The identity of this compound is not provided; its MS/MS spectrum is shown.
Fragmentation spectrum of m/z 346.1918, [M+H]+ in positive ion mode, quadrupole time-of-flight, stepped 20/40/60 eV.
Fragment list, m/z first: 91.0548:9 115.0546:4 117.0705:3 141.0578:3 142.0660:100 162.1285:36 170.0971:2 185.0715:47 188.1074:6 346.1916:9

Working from [M+H]+: M = 346.1918 - 1.0073 = 345.1845 Da.
Q: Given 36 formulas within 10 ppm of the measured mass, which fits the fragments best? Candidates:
C22H23N3O +1.2 ppm, 100%
C19H24FN3O2 -2.1 ppm, 100%
C10H26F2N7O2P -2.4 ppm, 91%
C20H28NO2P -3.6 ppm, 78%
C19H27N3OS -8.6 ppm, 100%
Tied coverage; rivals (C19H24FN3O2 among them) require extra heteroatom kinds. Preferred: C22H23N3O, +1.2 ppm, RDBE 13.
The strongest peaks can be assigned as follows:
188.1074 C12H14NO+, loss of C10H10N2
185.0715 C11H9N2O+, loss of C11H15N
162.1285 C11H16N+, loss of C11H8N2O
142.0660 C10H8N+, loss of C12H16N2O
91.0548 C7H7+, loss of C15H17N3O; benzyl/tropylium
Hit: 2-benzyl-N-[(quinolin-8-yl)methyl]pyrrolidine-1-carboxamide, C22H23N3O, O=C(NCc1cccc2cccnc12)N1CCCC1Cc1ccccc1
